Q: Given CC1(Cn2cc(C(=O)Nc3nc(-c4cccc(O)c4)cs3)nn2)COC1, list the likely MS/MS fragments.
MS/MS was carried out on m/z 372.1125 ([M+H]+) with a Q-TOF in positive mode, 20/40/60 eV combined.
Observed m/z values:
[94.065, 13]
[107.050, 9]
[114.092, 23]
[133.011, 10]
[150.014, 12]
[151.022, 16]
[166.033, 12]
[193.044, 34]
[205.044, 44]
[217.044, 18]
[219.023, 47]
[233.039, 21]
[244.055, 11]
[245.039, 12]
[272.049, 18]
[274.065, 12]
[314.096, 45]
[316.112, 10]
[344.107, 100]
[372.114, 76]
CCS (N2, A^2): 196.3
